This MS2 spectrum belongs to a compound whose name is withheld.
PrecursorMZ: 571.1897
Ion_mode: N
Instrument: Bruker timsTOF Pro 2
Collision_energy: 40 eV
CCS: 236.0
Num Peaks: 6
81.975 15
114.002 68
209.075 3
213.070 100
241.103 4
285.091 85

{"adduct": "[2M-H]-", "fragments": "285.091 C12H17N2O4S-, 213.070 C9H13N2O2S-, 114.002 C4H4NOS-, 81.975 C3NS-", "formula": "C12H18N2O4S", "groups": "carboxylic acid; amide; methoxy", "smiles": "COc1cc(C(=O)N(CCC(=O)O)CC(C)C)sn1"}
